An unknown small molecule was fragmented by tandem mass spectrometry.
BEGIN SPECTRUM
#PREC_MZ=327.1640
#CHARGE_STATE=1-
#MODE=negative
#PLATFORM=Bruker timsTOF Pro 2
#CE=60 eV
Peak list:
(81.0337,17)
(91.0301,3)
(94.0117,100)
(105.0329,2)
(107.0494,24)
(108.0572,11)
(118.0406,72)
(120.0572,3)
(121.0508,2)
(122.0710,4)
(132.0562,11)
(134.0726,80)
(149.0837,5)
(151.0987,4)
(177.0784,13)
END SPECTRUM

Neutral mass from [M-H]-: 327.1640 + 1.0073 = 328.1713 Da.
Accurate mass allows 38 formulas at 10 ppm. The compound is C15H22F2N4O2 (+0.6 ppm, 6 rings plus double bonds).
Interpreting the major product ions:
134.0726 C7H8N3-, loss of C8H13F2NO2
118.0406 C6H4N3-, loss of C9H17F2NO2
107.0494 C7H7O-, loss of C8H14F2N4O
94.0117 C2H2F2NO-, loss of C13H19N3O
81.0337 C5H5O-, loss of C10H16F2N4O
Possible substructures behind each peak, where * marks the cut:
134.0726 *CCCCC(*)c1nc[nH]n1
Matched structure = 2,2-difluoro-2-(1-hydroxycyclohexyl)-1-[2-(1H-1,2,4-triazol-3-yl)piperidin-1-yl]ethan-1-one, C15H22F2N4O2, O=C(N1CCCCC1c1nc[nH]n1)C(F)(F)C1(O)CCCCC1
